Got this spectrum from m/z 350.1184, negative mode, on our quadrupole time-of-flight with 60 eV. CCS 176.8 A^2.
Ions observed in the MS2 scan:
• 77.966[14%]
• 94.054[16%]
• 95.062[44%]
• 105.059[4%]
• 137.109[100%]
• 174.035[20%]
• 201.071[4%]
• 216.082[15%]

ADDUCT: [M-H]-
FORMULA: C16H21N3O4S
SMILES: c1(C(=O)O)cccc(NS(=O)(=O)c2c(C)nn(C(C)C)c2C)c1C
